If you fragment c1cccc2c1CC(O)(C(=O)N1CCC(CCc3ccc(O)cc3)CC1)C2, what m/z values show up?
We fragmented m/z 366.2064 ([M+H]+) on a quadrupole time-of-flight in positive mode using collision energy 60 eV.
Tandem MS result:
m/z (Th),norm. int.
77.0402,128
91.0554,45
105.0709,93
107.0500,999
115.0554,91
121.0657,43
133.0655,159
147.0812,87
